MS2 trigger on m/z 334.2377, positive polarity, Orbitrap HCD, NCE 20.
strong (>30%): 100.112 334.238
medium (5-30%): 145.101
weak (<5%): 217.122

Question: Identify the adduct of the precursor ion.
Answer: [M+H]+
Question: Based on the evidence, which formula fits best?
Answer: C20H31NO3
Question: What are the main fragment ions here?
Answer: 217.122 C14H17O2+, 145.101 C11H13+, 100.112 C6H14N+
Question: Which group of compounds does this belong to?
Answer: Benzenoids > Benzene and substituted derivatives
Question: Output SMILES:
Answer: CCN(CC)CCOCCOC(=O)C1(c2ccccc2)CCCC1
Question: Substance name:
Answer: carbetapentane
